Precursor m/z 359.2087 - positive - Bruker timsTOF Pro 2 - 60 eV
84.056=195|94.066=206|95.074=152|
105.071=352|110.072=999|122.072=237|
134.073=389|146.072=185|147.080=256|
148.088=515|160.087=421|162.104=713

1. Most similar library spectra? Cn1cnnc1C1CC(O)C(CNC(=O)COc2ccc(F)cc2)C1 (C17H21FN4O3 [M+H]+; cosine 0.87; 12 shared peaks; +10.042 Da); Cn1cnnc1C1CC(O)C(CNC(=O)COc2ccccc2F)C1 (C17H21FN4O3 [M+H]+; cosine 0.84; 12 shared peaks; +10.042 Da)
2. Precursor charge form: [M+H]+
3. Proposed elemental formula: C19H26N4O3
4. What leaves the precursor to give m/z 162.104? C10H15NO3
5. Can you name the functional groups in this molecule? amide; alcohol; benzene ring
6. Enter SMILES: Cc1cccc(C)c1OCC(=O)NCC1CC(c2nncn2C)CC1O
